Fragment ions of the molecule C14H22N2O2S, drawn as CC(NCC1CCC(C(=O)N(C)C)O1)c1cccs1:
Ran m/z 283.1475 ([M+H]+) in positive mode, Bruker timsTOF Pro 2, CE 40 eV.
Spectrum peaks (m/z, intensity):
strong (>30%): 111.027 [C6H7S+]
medium (5-30%): 77.039 156.102 [C8H14NO2+]
weak (<5%): 67.054 [C5H7+] 72.044 [C3H6NO+] 100.076 [C5H10NO+]
CCS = 162.5
